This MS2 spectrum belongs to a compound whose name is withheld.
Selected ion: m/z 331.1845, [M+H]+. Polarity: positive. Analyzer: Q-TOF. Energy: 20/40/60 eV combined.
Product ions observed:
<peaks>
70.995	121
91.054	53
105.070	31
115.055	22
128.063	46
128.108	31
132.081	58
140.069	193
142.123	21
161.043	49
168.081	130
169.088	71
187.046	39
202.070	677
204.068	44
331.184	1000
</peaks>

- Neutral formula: C19H26N2OS
- Structure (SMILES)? CC1CC(CO)CN(Cc2csc(CCc3ccccc3)n2)C1
